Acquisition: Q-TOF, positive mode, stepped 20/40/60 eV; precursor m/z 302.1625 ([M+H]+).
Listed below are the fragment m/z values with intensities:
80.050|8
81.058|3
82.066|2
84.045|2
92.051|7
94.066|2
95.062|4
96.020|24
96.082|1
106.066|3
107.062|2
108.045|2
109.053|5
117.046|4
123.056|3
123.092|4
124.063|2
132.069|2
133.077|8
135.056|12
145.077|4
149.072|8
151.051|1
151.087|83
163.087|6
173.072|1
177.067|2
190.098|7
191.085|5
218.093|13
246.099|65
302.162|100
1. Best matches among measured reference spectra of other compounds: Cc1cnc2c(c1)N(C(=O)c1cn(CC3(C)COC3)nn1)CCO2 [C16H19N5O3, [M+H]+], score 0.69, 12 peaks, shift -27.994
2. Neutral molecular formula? C15H19N5O2
3. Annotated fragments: 246.099 C11H12N5O2+, 151.087 C8H11N2O+, 135.056 C7H7N2O+, 133.077 C8H9N2+, 96.020 C3H2N3O+
4. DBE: 9
5. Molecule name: 1-tert-butyl-4-{6-methyl-1H,2H,3H-pyrido[2,3-b][1,4]oxazine-1-carbonyl}-1H-1,2,3-triazole
6. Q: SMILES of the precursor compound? N1(C(=O)c2cn(C(C)(C)C)nn2)CCOc2nc(C)ccc21
